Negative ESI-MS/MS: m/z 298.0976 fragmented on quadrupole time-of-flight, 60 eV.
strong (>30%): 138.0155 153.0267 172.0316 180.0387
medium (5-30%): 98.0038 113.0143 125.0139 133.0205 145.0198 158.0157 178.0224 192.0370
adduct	[M-H]-
candidate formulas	C14H13F4N3 (+1.1 ppm), C10H21NO7S (+3.4 ppm), C11H14FN5O4 (+6.3 ppm), C16H14FN3O2 (-7.1 ppm); 33 CHNOPSFCl formulas within 10 ppm
formula	C14H13F4N3
fragments	192.0370 C9H4F2N3-; 180.0387 C8H4F2N3-; 178.0224 C8H2F2N3-; 172.0316 C9H3FN3-; 158.0157 C8HFN3-
smiles	Fc1cc2ncc(NCC3CCCC3(F)F)nc2cc1F
